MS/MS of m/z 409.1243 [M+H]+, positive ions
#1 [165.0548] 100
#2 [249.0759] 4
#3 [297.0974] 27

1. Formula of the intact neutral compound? C18H20N2O9
2. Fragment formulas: 297.0974 C14H17O7+, 249.0759 C13H13O5+, 165.0548 C9H9O3+
3. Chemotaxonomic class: Nucleosides, nucleotides, and analogues > Pyrimidine nucleosides
4. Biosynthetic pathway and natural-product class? Carbohydrates / Nucleosides / Pyrimidine nucleos(t)ides
5. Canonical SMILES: C1(O)C(CO)OC(n2ccc(=O)[nH]c2=O)C1OC(=O)c1c(C)cc(O)cc1OC
6. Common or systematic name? Kipukasin H
7. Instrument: Orbitrap ID-X
8. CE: NCE 20
